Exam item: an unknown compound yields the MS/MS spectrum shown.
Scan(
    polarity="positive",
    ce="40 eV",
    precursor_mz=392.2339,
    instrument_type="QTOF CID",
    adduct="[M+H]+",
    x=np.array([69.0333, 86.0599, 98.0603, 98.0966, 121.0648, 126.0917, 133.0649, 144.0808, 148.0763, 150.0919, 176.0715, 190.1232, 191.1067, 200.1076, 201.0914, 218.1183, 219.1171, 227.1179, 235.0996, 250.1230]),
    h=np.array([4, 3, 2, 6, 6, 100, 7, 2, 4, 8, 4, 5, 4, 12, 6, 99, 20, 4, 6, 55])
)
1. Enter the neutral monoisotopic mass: 391.2260
2. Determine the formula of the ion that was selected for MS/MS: C24H30N3O2+
3. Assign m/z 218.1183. C13H16NO2+
4. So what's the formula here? C24H29N3O2
5. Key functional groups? amide; methoxy; secondary amine; benzene ring; indole; pyrrolidine
6. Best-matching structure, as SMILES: CCC1NCCC1C(=O)NCC(c1ccc(OC)cc1)c1c[nH]c2ccccc12
7. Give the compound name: 2-ethyl-N-[2-(1H-indol-3-yl)-2-(4-methoxyphenyl)ethyl]pyrrolidine-3-carboxamide
